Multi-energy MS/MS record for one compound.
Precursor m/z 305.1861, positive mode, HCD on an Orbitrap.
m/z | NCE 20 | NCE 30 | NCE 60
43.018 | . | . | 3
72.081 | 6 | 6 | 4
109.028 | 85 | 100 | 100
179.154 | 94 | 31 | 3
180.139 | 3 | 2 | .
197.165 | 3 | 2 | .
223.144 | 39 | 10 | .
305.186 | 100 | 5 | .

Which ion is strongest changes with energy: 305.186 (C17H25N2O3+) at the low end, 109.028 (C6H5O2+) at the high end.
ADDUCT: [M+H]+
FRAGMENTS: 223.144 C12H19N2O2+; 179.154 C11H19N2+; 109.028 C6H5O2+
FORMULA: C17H24N2O3
SMILES: Cc1occc1C(=O)N1CCC(CC(=O)N2CCCC2)CC1
